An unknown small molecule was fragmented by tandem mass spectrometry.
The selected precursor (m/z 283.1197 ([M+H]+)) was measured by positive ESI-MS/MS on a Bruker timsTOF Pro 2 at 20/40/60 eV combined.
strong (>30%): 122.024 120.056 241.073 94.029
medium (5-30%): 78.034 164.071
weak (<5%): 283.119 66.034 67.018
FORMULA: C15H14N4O2
SMILES: CC(C)Oc1ncccc1-c1nc(-c2ccccn2)no1
